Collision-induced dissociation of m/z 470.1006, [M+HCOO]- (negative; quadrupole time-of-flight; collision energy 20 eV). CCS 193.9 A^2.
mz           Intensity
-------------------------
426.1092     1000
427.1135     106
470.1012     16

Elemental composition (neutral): C19H18F3N3O3S
How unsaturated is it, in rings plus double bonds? 11
Please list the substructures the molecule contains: sulfonamide; benzene ring; pyridine; pyrrolidine; trifluoromethyl
Structure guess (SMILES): CC1(C)C(C(F)(F)F)CCN1S(=O)(=O)c1cnc2onc(-c3ccccc3)c2c1
